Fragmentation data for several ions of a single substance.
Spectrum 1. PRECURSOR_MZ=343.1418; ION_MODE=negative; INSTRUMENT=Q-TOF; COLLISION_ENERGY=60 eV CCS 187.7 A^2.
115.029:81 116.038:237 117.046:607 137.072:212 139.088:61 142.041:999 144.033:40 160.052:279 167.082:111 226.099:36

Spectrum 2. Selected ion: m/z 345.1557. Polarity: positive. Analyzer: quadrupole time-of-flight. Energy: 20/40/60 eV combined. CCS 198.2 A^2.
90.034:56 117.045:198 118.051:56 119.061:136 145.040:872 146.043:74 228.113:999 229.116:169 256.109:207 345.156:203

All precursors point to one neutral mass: 344.1491 from 343.1418 as [M-H]-, 344.1484 from 345.1557 as [M+H]+.
What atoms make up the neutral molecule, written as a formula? C17H20N4O4
Major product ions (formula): from the [M-H]- precursor, 160.052 C8H6N3O-, 142.041 C8H4N3-, 137.072 C7H9N2O-, 117.046 C7H5N2-, 116.038 C7H4N2-
Structure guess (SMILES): COC(=O)CNC(=O)C1(NC(=O)c2ccc3[nH]ncc3c2)CCCC1
